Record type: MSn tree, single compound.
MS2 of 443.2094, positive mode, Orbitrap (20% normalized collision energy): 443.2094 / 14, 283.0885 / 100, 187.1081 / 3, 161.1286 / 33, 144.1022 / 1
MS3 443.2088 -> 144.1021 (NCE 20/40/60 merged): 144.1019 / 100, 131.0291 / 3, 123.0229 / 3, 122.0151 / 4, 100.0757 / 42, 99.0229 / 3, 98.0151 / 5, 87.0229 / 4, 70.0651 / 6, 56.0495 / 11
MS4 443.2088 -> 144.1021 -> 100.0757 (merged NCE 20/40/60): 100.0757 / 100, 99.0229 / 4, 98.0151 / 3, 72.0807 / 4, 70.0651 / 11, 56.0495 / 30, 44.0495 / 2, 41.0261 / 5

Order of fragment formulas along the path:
C23H28FN4O4+ -(C16H14FN3O2)-> C7H14NO2+ -(C2H4O)-> C5H10NO+
Question: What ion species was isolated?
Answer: [M+H]+
Question: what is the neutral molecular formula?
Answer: C23H27FN4O4
Question: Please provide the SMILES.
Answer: Cc1[nH]c(C=C2C(=O)Nc3ccc(F)cc32)c(C)c1C(=O)NCC(O)CN1CCOCC1
